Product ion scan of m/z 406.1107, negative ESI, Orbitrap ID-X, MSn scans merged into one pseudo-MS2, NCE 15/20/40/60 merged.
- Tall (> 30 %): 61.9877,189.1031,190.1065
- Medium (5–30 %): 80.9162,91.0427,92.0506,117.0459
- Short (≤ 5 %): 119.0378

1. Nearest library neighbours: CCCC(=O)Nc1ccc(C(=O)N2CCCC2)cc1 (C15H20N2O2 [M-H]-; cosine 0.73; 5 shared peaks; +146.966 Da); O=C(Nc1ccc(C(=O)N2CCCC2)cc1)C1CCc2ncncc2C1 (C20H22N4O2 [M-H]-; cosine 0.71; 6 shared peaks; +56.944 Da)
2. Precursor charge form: [M+Cl]-
3. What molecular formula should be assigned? C18H21N5O2S
4. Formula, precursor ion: C18H21ClN5O2S-
5. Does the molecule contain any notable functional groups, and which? amide; thiophene
6. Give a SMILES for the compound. CCOc1nccn2c(CNC(=O)C3(c4cccs4)CCCC3)nnc12
